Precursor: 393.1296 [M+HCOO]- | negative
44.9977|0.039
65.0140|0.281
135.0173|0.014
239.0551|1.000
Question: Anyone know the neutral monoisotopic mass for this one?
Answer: 348.1310
Question: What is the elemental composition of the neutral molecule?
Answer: C16H15F3N6
Question: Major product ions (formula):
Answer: 239.0551 C10H6F3N4-
Question: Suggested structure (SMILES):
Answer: Cc1c(CNc2cc(C(F)(F)F)nc(-c3cccnc3)n2)cnn1C
Question: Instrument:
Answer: Orbitrap ID-X
Question: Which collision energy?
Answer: NCE 60%
